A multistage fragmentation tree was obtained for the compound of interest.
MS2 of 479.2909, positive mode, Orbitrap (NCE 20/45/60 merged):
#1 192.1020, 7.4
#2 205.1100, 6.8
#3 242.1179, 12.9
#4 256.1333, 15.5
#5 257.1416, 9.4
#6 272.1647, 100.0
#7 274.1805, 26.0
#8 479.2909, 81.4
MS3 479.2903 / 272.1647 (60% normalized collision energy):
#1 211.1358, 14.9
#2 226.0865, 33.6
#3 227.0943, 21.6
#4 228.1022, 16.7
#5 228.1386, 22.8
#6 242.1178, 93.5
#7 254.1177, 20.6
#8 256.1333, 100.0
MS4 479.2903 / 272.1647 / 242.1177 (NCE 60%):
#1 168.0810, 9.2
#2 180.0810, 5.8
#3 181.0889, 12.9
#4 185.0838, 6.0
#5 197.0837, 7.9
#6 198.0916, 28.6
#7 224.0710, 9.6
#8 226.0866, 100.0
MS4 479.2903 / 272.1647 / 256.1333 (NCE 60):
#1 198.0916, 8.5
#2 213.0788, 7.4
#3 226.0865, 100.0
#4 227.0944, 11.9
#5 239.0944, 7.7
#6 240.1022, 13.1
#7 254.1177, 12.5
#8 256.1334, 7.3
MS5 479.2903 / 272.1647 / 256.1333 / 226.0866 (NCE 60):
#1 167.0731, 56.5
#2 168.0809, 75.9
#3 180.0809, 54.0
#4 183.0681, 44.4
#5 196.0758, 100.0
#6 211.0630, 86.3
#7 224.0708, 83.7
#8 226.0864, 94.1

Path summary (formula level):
C29H39N2O4+, minus C12H17NO2 gives C17H22NO2+, minus C2H6 gives C15H16NO2+
C29H39N2O4+, minus C12H17NO2 gives C17H22NO2+, minus CH4 gives C16H18NO2+, minus C2H6 gives C14H12NO2+
1. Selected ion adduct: [M+H]+
2. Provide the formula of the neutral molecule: C29H38N2O4
3. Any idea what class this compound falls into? Emetine alkaloids
4. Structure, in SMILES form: COc1cc2c(cc1OC)CCN=C2CC1CC2c3cc(OC)c(OC)cc3CCN2CC1CC
